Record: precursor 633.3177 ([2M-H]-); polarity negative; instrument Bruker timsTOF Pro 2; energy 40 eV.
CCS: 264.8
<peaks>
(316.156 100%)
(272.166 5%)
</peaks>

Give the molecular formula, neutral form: C18H23NO4. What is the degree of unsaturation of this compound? 8. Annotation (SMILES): O=C(O)C1CCC(C(=O)Nc2cccc(COCC3CC3)c2)C1.
